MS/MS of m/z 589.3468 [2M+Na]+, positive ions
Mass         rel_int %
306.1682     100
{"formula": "C15H25NO4", "fragments": "306.1682 C15H25NNaO4+", "instrument": "Bruker timsTOF Pro 2", "collision_energy": "20 eV", "ccs": "229.9"}
